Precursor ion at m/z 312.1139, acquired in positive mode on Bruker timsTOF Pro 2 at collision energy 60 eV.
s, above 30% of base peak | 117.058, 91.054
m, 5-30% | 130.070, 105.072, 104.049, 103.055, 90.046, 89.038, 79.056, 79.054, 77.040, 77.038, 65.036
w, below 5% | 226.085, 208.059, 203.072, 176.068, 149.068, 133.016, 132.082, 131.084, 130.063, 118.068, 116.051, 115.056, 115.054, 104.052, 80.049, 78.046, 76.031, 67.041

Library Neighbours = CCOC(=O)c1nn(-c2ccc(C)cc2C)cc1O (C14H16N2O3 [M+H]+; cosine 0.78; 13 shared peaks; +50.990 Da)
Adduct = [M+H]+
Formula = C17H14FN3O2
Fragments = 133.016 C7H3NO2+; 130.063 C9H8N+; 104.049 C7H6N+; 91.054 C7H7+; 89.038 C7H5+; 79.054 C6H7+; 77.038 C6H5+
Groups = aniline nitrogen; nitrile; carbamate; benzene ring; aryl fluoride
Smiles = N#Cc1c(F)cccc1NCc1cccc(N2CCOC2=O)c1
